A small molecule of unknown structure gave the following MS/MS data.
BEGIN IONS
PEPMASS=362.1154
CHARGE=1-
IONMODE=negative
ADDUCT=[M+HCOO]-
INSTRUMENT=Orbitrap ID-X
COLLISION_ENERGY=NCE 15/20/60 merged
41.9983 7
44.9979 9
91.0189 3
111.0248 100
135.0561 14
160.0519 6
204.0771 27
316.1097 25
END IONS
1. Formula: C16H16FN3O3
2. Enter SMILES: NC(=O)c1cccc(NC(=O)NCCOc2ccc(F)cc2)c1
